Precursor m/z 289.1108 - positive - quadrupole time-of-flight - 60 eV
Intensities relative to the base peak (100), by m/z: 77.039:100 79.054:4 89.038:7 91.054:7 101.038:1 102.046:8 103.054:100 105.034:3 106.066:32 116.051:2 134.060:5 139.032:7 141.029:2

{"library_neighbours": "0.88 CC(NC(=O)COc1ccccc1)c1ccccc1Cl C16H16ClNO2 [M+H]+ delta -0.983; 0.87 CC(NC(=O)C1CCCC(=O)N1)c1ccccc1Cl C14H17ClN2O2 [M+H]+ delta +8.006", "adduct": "[M+H]+", "neutral_mass": "288.1029", "formula": "C16H17ClN2O", "fragments": "139.032 C8H8Cl+; 106.066 C7H8N+; 103.054 C8H7+; 102.046 C8H6+; 77.039 C6H5+", "groups": "amide, secondary amine, benzene ring, aryl chloride", "smiles": "CC(NCc1ccc(C(N)=O)cc1)c1ccccc1Cl"}
